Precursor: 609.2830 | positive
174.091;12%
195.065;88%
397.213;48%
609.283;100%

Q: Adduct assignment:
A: [M+H]+
Q: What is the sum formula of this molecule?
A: C33H40N2O9
Q: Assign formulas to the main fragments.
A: 397.213 C23H29N2O4+, 195.065 C10H11O4+, 174.091 C11H12NO+
Q: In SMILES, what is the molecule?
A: COC(=O)C1C2CC3c4[nH]c5cc(OC)ccc5c4CCN3CC2CC(OC(=O)c2cc(OC)c(OC)c(OC)c2)C1OC
Q: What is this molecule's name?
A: reserpine
Q: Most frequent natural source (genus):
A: Rauvolfia
Q: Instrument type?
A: Orbitrap ID-X
Q: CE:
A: NCE 20
